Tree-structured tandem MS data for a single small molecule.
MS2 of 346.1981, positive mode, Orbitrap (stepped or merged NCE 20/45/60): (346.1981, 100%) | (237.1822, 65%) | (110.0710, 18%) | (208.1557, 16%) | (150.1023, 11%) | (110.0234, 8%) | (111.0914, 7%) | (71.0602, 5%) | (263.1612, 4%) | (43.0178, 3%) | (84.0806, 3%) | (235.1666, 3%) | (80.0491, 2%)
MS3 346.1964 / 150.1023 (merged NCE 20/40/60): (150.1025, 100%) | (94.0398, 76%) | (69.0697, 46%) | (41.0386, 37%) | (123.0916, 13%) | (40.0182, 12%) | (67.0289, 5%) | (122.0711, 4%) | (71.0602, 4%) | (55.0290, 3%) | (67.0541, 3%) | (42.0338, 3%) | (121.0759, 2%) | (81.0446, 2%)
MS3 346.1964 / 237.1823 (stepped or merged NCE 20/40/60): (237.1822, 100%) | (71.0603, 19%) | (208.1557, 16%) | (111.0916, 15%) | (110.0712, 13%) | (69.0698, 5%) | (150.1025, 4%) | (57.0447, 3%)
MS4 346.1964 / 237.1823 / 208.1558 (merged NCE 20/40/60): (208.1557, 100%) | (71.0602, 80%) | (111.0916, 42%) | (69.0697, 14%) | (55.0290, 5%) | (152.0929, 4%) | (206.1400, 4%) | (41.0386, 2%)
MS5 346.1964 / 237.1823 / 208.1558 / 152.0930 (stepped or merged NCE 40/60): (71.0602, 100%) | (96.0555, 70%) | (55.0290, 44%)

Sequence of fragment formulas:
C16H24N7O2+, minus C5H3NO2 gives C11H21N6+, minus CH3N gives C10H18N5+, minus C4H8 gives C6H10N5+
1. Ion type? [M+H]+
2. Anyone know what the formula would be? C16H23N7O2
3. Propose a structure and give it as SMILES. Cc1oncc1C(=O)NCc1nc(N(C)C)nc(N2CCCCC2)n1
